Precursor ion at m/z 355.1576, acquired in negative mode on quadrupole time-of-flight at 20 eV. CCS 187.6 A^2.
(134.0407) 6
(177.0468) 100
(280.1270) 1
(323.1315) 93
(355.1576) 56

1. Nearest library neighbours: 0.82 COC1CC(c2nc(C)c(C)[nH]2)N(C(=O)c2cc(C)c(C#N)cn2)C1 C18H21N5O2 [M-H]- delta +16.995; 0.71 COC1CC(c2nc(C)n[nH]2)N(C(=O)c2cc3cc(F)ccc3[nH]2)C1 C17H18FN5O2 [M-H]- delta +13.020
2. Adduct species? [M-H]-
3. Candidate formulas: C19H21FN4O2 (+0.1 ppm), C9H25ClN10OS (+7.5 ppm), C13H28N2O7S (+8.9 ppm); 58 CHNOPSFCl formulas within 10 ppm
4. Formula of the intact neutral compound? C19H21FN4O2
5. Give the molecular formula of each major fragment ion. 323.1315 C18H16FN4O-, 177.0468 C9H6FN2O-, 134.0407 C8H5FN-
6. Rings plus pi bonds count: 11
7. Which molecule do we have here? 2-[(2S,4R)-2-(4,5-dimethyl-1H-imidazol-2-yl)-4-methoxypyrrolidine-1-carbonyl]-4-fluoro-1H-indole
8. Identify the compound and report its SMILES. COC1CC(c2nc(C)c(C)[nH]2)N(C(=O)c2cc3c(F)cccc3[nH]2)C1
